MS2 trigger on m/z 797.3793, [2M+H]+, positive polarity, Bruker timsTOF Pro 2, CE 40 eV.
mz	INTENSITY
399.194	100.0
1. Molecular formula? C20H23FN6O2
2. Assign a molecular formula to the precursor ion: C40H47F2N12O4+
